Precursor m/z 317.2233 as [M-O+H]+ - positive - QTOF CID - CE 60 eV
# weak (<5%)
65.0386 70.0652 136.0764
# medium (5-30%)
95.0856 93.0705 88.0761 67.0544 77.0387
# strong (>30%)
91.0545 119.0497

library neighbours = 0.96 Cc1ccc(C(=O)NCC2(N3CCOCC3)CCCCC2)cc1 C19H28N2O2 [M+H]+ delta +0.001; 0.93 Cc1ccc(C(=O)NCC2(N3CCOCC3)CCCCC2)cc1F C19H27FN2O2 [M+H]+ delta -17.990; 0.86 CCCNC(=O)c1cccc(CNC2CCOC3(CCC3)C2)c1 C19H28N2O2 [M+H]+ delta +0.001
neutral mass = 332.2100
formula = C19H28N2O3
precursor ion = C19H29N2O2+
fragments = 119.0497 C8H7O+; 95.0856 C7H11+; 91.0545 C7H7+
diagnostic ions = 91.0545 = benzyl/tropylium, 77.0387 = phenyl
smiles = CCOCc1ccccc1CNC(=O)CN1CCOC2(CCC2)C1
